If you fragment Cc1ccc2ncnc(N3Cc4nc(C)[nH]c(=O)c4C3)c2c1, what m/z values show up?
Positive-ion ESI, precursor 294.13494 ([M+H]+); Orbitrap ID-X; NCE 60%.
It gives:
peak_list <- data.frame(moz = c(107.06069, 143.06085, 145.07652, 160.08742, 193.07674, 198.10309, 208.08756, 277.10938),
  int = c(68, 44, 62, 55, 47, 59, 100, 35))
